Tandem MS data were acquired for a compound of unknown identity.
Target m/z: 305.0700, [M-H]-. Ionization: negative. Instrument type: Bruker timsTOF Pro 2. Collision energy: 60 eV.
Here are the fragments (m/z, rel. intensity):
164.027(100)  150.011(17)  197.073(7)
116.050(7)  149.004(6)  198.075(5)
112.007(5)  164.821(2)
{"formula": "C15H15ClN2O3", "smiles": "Cn1c(C(=O)NC2(C(=O)O)CCC2)c(Cl)c2ccccc21"}
